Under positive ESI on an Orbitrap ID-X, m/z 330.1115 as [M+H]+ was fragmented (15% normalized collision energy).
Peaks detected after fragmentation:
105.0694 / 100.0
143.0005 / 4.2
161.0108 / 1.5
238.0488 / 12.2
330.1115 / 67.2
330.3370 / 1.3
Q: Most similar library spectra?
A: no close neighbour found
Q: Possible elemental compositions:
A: C15H16N5O2P (+0.2 ppm), C16H16ClN5O (-0.3 ppm), C14H12FN7O2 (+1.7 ppm), C19H14F3NO (+4.5 ppm); 30 CHNOPSFCl formulas within 5 ppm
Q: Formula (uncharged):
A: C16H16ClN5O
Q: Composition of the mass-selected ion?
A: C16H17ClN5O+
Q: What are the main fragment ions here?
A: 238.0488 C9H9ClN5O+; 143.0005 C5H4ClN2O+; 105.0694 C8H9+
Q: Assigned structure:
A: Cc1ccccc1Cn1cc(NC(=O)c2nn(C)cc2Cl)cn1
Q: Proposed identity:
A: 4-chloro-1-methyl-N-[1-(2-methylbenzyl)-1H-pyrazol-4-yl]-1H-pyrazole-3-carboxamide
